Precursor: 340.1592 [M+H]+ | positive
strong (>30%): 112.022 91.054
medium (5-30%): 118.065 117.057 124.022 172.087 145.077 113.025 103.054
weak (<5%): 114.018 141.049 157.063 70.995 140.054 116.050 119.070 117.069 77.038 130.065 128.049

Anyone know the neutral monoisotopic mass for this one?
339.1518
Possible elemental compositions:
C18H21N5S (+0.5 ppm), C10H22F5N5S (+0.9 ppm), C14H29NO4S2 (-5.5 ppm); 39 CHNOPSFCl formulas within 10 ppm
Which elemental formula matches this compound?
C18H21N5S
Ion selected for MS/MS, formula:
C18H22N5S+
Going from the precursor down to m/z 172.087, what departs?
C8H12N2S
Diagnostic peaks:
91.054 = benzyl/tropylium
SMILES:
CC(NCc1cnc(C2CCC2)s1)c1ccc(-n2cncn2)cc1
MS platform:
Bruker timsTOF Pro 2
Which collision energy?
60 eV
CCS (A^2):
172.9
